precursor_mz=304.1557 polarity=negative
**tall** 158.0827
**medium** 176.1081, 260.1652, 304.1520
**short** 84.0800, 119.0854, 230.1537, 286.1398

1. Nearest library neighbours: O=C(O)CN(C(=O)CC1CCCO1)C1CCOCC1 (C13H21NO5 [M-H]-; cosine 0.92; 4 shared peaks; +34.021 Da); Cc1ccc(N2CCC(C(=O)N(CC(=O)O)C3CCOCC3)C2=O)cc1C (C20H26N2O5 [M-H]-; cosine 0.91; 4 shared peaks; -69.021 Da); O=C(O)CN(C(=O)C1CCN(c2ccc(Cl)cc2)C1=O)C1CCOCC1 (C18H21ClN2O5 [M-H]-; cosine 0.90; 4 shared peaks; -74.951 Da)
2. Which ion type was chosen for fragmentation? [M-H]-
3. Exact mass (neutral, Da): 305.1627
4. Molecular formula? C17H23NO4
5. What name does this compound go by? 2-[2-(3-methylphenyl)-N-(oxan-4-yl)propanamido]acetic acid
6. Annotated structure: Cc1cccc(C(C)C(=O)N(CC(=O)O)C2CCOCC2)c1
7. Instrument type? Bruker timsTOF Pro 2
8. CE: stepped 20/40/60 eV
9. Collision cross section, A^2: 180.9
